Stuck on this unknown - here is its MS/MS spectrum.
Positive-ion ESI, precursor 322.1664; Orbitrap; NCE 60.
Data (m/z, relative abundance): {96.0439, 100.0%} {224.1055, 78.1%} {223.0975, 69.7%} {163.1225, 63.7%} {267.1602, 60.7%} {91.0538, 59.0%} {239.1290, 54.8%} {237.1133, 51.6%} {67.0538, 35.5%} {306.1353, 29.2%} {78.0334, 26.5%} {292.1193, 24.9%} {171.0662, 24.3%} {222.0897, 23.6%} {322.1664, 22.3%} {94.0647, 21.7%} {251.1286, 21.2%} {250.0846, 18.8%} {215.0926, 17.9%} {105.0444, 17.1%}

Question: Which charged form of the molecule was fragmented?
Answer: [M+H]+
Question: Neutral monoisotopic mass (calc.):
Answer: 321.1590
Question: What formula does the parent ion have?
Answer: C18H20N5O+
Question: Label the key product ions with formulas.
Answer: 239.1290 C14H15N4+; 237.1133 C14H13N4+; 223.0975 C13H11N4+
Question: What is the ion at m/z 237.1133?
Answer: C14H13N4+
Question: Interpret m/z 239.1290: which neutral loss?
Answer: C4H5NO
Question: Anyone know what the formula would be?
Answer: C18H19N5O
Question: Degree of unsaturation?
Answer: 12
Question: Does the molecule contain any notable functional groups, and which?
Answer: amide; pyridine; pyrazole; pyrimidine
Question: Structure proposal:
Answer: CC(C)c1cc(C(=O)NC2CC2)nc2cc(-c3ccccn3)nn12
Question: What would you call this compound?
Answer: N-CYCLOPROPYL-7-(PROPAN-2-YL)-2-(PYRIDIN-2-YL)PYRAZOLO[1,5-A]PYRIMIDINE-5-CARBOXAMIDE
